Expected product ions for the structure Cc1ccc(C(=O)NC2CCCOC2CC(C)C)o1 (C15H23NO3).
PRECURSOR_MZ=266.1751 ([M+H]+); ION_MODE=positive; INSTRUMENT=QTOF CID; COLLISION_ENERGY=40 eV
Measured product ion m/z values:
67.0543	7 (C5H7+)
69.0700	2 (C5H9+)
71.0495	2 (C4H7O+)
79.0543	9 (C6H7+)
81.0700	39 (C6H9+)
83.0496	6 (C5H7O+)
95.0853	7 (C7H11+)
109.0287	100 (C6H5O2+)
123.1175	3 (C9H15+)
126.0554	25 (C6H8NO2+)
Ion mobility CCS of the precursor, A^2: 164.2
